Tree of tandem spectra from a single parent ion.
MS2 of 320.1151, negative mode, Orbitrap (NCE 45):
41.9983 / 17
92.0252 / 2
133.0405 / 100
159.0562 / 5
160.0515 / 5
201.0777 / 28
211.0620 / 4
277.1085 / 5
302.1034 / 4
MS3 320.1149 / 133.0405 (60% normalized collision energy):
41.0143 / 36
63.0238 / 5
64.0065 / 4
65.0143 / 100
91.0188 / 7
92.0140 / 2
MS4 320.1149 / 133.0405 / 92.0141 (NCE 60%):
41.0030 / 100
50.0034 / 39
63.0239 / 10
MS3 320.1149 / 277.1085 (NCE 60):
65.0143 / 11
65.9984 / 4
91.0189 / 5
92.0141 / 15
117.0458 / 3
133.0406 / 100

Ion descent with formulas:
C17H14N5O2-, minus C10H9N3O gives C7H5N2O-, minus C2H3N gives C5H2NO-
C17H14N5O2-, minus CHNO gives C16H13N4O-
Q: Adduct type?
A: [M-H]-
Q: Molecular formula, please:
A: C17H15N5O2
Q: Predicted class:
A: Benzoic acids and derivatives
Q: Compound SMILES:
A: NC(=O)c1ccccc1Nc1ccnc(Nc2cccc(O)c2)n1
